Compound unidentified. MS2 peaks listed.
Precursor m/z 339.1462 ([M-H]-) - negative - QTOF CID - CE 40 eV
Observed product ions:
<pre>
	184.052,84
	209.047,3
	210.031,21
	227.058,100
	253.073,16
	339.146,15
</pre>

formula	C18H20N4O3
name	N-[1-(1-hydroxycyclobutyl)propan-2-yl]-5-oxo-1H,5H-pyrazolo[1,5-a]quinazoline-3-carboxamide
smiles	CC(CC1(O)CCC1)NC(=O)c1c[nH]n2c1nc(=O)c1ccccc12
